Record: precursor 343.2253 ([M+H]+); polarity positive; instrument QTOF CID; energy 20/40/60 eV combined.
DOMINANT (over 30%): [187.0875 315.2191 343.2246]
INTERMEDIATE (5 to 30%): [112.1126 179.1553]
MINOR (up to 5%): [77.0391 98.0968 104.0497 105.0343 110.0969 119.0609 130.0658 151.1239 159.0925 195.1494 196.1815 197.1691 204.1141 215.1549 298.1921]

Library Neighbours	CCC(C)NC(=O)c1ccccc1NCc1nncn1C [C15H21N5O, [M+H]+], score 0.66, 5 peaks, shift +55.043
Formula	C18H26N6O
Diagnostic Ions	77.0391 = phenyl
Smiles	CC1CCCN(C(=O)CCCn2nnc(-c3ccccc3)n2)C1CN
